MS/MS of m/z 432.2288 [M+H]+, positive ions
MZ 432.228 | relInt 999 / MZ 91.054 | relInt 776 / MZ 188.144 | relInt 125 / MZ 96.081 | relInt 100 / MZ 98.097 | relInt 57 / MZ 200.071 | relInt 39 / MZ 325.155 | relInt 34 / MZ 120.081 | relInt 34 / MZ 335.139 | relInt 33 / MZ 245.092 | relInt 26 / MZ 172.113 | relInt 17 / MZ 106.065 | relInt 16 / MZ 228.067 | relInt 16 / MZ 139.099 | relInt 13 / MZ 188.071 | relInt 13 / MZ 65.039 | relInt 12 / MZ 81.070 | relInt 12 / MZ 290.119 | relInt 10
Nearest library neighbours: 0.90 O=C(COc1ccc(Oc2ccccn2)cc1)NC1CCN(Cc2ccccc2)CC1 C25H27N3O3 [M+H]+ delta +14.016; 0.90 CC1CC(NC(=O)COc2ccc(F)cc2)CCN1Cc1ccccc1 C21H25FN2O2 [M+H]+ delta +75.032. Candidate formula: C26H29N3O3. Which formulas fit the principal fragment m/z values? 200.071 C12H10NO2+, 188.144 C13H18N+, 98.097 C6H12N+, 96.081 C6H10N+, 91.054 C7H7+. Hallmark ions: 91.054 = benzyl/tropylium. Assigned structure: CC1CC(NC(=O)COc2ccc(Oc3ccccn3)cc2)CCN1Cc1ccccc1. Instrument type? Bruker timsTOF Pro 2. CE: stepped 20/40/60 eV. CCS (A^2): 198.2.
